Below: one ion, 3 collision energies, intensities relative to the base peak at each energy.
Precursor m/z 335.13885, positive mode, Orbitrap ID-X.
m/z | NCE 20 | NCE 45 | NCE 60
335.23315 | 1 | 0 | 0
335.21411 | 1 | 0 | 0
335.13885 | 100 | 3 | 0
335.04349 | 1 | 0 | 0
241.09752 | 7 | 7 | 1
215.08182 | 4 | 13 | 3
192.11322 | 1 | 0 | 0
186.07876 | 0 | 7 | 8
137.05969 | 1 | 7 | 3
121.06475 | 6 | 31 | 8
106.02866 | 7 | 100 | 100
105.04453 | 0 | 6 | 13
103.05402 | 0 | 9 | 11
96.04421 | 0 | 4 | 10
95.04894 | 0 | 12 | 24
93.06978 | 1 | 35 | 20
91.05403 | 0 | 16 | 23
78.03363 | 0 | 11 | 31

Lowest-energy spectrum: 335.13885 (C20H19N2O3+) on top. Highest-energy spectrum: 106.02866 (C6H4NO+) on top.
{"adduct": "[M+H]+", "fragments": "215.08182 C12H11N2O2+, 121.06475 C8H9O+, 106.02866 C6H4NO+, 105.04453 C6H5N2+, 103.05402 C8H7+, 95.04894 C6H7O+, 93.06978 C7H9+, 91.05403 C7H7+", "formula": "C20H18N2O3", "smiles": "c1cccc(OCCOc2cccc(NC(=O)c3cccnc3)c2)c1", "name": "N-[3-(2-phenoxyethoxy)phenyl]nicotinamide"}
